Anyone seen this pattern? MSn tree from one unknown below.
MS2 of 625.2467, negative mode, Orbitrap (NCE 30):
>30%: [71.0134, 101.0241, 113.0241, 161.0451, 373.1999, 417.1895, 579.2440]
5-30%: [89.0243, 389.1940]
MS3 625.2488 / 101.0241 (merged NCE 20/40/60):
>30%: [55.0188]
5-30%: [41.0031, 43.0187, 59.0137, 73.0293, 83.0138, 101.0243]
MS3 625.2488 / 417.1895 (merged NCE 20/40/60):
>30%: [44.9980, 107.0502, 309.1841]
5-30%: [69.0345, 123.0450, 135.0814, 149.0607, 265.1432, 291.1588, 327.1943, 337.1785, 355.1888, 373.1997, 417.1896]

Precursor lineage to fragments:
C30H41O14-, minus C26H36O11 gives C4H5O3-
C30H41O14-, minus C7H12O7 gives C23H29O7-
ADDUCT: [M+HCOO]-
FORMULA: C29H40O12
SMILES: CC12CCC3C(CCC4(OC5OC(CO)C(O)C(O)C5O)C5OC5CCC34O)C1(O)CC(O)C2c1ccc(=O)oc1
